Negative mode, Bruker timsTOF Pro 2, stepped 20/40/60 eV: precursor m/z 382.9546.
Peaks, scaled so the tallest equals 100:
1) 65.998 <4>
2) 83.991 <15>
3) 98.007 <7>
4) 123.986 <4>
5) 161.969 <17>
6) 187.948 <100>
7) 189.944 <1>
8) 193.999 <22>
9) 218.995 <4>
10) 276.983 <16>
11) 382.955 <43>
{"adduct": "[M-H]-", "precursor_ion": "C12H7ClF3N2O3S2-", "formula": "C12H8ClF3N2O3S2", "groups": "amide, benzene ring, thiazole, trifluoromethyl, aryl chloride", "smiles": "O=C(CS(=O)(=O)c1nccs1)Nc1ccc(Cl)c(C(F)(F)F)c1", "name": "N-[4-chloro-3-(trifluoromethyl)phenyl]-2-(1,3-thiazole-2-sulfonyl)acetamide"}
